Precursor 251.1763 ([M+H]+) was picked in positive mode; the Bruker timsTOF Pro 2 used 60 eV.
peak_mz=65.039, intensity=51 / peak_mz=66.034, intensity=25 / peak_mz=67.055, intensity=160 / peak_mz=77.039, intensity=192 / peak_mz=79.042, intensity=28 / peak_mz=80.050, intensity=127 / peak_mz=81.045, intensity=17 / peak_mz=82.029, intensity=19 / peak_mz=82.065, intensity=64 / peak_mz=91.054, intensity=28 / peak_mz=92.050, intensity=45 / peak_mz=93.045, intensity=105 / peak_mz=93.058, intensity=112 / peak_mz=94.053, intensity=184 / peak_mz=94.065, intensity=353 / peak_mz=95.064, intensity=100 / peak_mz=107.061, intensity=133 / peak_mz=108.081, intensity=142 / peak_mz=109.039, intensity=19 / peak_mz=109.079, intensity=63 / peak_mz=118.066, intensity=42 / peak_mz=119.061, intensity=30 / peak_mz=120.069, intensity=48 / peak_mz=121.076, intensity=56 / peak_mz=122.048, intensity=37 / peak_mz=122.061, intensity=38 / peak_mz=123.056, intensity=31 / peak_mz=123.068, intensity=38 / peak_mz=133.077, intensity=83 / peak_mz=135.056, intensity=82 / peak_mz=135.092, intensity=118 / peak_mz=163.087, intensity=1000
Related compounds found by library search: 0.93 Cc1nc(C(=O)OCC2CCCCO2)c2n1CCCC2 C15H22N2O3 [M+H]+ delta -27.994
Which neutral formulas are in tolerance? C7H22N8S (+0.8 ppm), C12H27O3P (-3.0 ppm), C14H22N2O2 (+3.6 ppm), C9H23ClN6 (+7.0 ppm); 8 CHNOPSFCl formulas within 10 ppm
Empirical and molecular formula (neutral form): C14H22N2O2
Identify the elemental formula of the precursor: C14H23N2O2+
Which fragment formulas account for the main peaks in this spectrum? 163.087 C9H11N2O+; 94.053 C5H6N2+; 67.055 C5H7+
Elucidated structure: Cc1nc(C(=O)OCC(C)(C)C)c2n1CCCC2
